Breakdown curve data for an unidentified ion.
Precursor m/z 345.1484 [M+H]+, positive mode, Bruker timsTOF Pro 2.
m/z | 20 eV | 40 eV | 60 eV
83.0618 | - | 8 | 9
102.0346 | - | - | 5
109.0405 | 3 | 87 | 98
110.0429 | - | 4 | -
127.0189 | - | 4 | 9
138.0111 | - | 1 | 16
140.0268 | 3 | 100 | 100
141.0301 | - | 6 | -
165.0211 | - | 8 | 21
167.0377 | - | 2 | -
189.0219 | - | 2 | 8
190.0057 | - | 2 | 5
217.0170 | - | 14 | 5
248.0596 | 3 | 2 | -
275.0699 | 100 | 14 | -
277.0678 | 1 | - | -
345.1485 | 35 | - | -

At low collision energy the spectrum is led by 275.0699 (C13H12ClN4O+); at high energy, 140.0268 (C7H7ClN+) takes over.
{"fragments": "275.0699 C13H12ClN4O+, 217.0170 C11H6ClN2O+, 165.0211 C8H6ClN2+, 140.0268 C7H7ClN+, 138.0111 C7H5ClN+, 109.0405 C5H5N2O+", "formula": "C18H21ClN4O", "smiles": "c1nn(C(CC)CC)c(C)c1C(=O)Nc1ccc(CC#N)cc1Cl"}
